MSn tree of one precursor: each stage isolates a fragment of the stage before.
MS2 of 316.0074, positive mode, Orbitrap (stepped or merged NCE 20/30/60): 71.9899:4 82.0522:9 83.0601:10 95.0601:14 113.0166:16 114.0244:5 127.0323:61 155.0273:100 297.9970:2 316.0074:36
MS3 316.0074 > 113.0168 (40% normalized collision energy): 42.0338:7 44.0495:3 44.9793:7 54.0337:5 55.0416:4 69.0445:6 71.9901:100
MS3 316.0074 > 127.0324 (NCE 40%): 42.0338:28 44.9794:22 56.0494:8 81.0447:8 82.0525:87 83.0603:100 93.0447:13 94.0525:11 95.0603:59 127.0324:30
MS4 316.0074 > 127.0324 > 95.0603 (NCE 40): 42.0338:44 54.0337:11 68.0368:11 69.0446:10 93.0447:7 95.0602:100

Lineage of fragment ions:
C12H12Cl2N3OS+ -(C8H7Cl2NO)-> C4H5N2S+
C12H12Cl2N3OS+ -(C7H5Cl2NO)-> C5H7N2S+ -(S)-> C5H7N2+
{"adduct": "[M+H]+", "formula": "C12H11Cl2N3OS", "smiles": "Cn1ccnc1SCC(=O)Nc1cc(Cl)ccc1Cl", "name": "N-(2,5-dichlorophenyl)-2-[(1-methyl-1H-imidazol-2-yl)sulfanyl]acetamide"}
